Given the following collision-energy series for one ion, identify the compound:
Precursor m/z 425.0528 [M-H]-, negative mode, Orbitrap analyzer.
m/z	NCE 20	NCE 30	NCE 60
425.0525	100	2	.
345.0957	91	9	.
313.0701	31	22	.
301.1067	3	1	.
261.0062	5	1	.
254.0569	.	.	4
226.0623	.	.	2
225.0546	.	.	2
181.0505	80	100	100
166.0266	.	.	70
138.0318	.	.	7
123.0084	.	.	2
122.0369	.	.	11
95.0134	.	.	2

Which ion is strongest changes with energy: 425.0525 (C18H17O10S-) at the low end, 181.0505 (C9H9O4-) at the high end.
formula: C18H18O10S
smiles: COC(=O)c1cc(OS(=O)(=O)O)cc(OC)c1C(=O)c1c(O)cc(C)cc1OC
